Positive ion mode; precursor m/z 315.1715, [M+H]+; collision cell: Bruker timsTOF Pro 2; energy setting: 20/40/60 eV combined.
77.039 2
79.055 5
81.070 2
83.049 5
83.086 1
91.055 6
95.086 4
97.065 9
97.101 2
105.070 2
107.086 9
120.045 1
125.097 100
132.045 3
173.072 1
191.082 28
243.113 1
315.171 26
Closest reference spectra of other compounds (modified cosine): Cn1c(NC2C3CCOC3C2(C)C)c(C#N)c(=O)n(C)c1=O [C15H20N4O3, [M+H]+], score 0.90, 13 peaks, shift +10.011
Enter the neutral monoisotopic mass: 314.1630
Possible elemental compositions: C13H25F3N2OS (+0.8 ppm), C15H29ClF2S (-1.4 ppm), C18H22N2O3 (+3.8 ppm); 36 CHNOPSFCl formulas within 10 ppm
Q: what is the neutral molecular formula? C18H22N2O3
For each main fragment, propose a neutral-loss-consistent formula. 191.082 C10H11N2O2+; 125.097 C8H13O+; 107.086 C8H11+
Resolved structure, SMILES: CN(C(=O)COc1ccccc1C#N)C1C2CCOC2C1(C)C
